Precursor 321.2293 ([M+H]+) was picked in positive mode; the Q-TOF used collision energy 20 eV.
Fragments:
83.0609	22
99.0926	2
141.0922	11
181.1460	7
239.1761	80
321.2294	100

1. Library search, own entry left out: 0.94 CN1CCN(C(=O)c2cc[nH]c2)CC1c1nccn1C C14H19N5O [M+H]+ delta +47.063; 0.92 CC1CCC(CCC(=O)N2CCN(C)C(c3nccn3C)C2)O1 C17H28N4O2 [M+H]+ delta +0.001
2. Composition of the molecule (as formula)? C17H28N4O2
3. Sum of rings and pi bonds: 6
4. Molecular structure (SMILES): CN1CCN(C(=O)CCC2CCCCO2)CC1c1nccn1C
